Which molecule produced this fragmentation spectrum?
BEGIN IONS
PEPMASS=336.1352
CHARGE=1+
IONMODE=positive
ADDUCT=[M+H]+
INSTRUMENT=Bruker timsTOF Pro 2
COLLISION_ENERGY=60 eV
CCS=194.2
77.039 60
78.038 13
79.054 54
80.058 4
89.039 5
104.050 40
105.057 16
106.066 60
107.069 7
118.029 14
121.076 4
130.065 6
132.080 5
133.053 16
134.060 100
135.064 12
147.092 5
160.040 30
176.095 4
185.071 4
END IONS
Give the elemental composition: C19H17N3O3. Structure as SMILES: N1C(=O)CCCc2cc(NC(=O)c3cc4nc(C)ccc4o3)ccc21.
